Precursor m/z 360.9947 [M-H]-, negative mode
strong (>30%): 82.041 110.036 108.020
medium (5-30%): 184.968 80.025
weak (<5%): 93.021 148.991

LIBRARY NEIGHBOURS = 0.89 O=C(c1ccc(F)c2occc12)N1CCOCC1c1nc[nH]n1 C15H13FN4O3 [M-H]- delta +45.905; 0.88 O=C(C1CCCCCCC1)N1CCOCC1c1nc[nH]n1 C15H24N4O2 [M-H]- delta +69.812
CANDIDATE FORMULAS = C14H6N2O10 (-0.7 ppm), C13H12FO7PS (-1.6 ppm), C12H12Cl2N4O3S (+3.5 ppm), C9H5F6N4O3P (+4.5 ppm), C18H9F3OS2 (-7.5 ppm); 167 CHNOPSFCl formulas within 10 ppm
FORMULA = C12H12Cl2N4O3S
FRAGMENTS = 110.036 C4H4N3O-; 108.020 C4H2N3O-; 93.021 C3HN4-; 82.041 C3H4N3-; 80.025 C3H2N3-
SMILES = O=S(=O)(c1cc(Cl)cc(Cl)c1)N1CCOCC1c1nc[nH]n1
INSTRUMENT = Bruker timsTOF Pro 2
COLLISION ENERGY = 60 eV
CCS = 169.6
